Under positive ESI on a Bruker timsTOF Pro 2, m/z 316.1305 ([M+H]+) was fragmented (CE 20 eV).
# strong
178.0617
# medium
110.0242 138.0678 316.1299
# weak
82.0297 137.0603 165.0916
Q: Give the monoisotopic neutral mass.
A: 315.1219
Q: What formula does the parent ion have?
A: C16H18N3O4+
Q: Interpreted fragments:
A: 178.0617 C8H8N3O2+; 165.0916 C10H13O2+; 138.0678 C6H8N3O+
Q: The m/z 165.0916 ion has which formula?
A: C10H13O2+
Q: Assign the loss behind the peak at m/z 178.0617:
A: C8H10O2
Q: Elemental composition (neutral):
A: C16H17N3O4
Q: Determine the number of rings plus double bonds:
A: 10
Q: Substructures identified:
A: benzene ring
Q: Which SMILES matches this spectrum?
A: CCOc1ccc(OC(C)c2nnc(-c3ocnc3C)o2)cc1
